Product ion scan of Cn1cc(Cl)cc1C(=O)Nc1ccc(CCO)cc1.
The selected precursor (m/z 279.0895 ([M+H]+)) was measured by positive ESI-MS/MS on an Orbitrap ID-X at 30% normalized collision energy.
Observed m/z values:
142.0050 | 100 (C6H5ClNO+)
116.0257 | 33 (C5H7ClN+)
135.0437 | 8
146.0596 | 7 (C9H8NO+)
106.0647 | 7 (C7H8N+)
136.0753 | 4 (C8H10NO+)
261.0787 | 3 (C14H14ClN2O+)
121.0644 | 2 (C8H9O+)
